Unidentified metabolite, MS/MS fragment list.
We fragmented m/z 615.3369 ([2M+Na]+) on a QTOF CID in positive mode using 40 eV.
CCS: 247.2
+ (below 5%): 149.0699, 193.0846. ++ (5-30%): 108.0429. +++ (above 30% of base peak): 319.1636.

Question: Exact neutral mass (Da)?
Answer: 296.1736
Question: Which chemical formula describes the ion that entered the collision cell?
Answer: C30H48N4NaO8+
Question: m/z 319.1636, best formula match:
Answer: C15H24N2NaO4+
Question: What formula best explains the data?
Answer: C15H24N2O4
Question: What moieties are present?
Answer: carboxylic acid, amide
Question: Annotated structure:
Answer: O=C(O)CC(C)(CC(C)C)C(=O)N(C)c1c(C)noc1C
